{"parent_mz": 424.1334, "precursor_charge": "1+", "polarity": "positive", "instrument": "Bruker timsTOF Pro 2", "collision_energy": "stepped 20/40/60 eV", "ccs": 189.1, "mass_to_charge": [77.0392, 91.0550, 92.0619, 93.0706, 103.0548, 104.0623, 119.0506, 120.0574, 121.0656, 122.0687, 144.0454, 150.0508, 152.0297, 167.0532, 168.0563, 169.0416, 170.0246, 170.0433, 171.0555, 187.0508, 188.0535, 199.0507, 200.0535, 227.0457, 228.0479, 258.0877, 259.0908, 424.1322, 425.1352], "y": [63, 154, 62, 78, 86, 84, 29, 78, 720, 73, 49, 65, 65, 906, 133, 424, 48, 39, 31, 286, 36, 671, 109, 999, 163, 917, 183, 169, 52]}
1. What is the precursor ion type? [M+H]+
2. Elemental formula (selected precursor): C22H22N3O4S+
3. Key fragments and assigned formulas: 258.0877 C13H12N3O3+, 227.0457 C12H7N2O3+, 199.0507 C11H7N2O2+, 187.0508 C10H7N2O2+, 167.0532 C9H11OS+
4. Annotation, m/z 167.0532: C9H11OS+
5. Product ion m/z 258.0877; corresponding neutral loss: C9H10OS
6. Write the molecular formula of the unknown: C22H21N3O4S
7. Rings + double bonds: 14
8. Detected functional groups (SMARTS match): amide, benzene ring, furan, pyrimidine
9. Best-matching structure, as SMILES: CC(c1ccc(S(C)=O)cc1)N(C)C(=O)Cn1cnc2c(oc3ccccc32)c1=O
